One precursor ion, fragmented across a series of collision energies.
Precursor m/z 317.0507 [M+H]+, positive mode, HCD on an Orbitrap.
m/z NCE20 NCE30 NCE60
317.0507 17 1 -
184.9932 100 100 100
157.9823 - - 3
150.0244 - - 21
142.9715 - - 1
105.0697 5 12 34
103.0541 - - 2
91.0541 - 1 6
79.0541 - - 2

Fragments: 184.9932 C7H6ClN2S+, 150.0244 C7H6N2S+, 105.0697 C8H9+
Formula: C16H13ClN2OS
Name: N-(6-chloro-1,3-benzothiazol-2-yl)-3-phenylpropanamide
Smiles: O=C(CCc1ccccc1)Nc1nc2ccc(Cl)cc2s1
